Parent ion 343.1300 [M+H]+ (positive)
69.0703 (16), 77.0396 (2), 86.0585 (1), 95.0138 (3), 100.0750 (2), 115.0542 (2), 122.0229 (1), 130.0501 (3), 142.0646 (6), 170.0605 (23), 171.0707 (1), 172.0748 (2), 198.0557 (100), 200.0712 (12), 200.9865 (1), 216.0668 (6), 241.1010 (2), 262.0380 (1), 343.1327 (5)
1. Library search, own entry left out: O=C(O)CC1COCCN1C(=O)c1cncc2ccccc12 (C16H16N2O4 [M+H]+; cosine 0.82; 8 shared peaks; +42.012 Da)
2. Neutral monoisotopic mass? 342.1216
3. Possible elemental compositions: C18H18N2O5 (+3.4 ppm), C10H19F5N2O5 (+3.8 ppm), C8H20Cl2N10O (+8.4 ppm), C8H19ClF4N6O2 (+9.7 ppm); 73 CHNOPSFCl formulas within 10 ppm
4. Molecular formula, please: C18H18N2O5
5. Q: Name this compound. 2-[4-(6-phenoxypyridine-3-carbonyl)morpholin-3-yl]acetic acid
6. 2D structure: c1cc(C(=O)N2CCOCC2CC(=O)O)cnc1Oc1ccccc1
7. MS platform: Bruker timsTOF Pro 2
8. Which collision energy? 40 eV
9. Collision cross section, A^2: 182.2
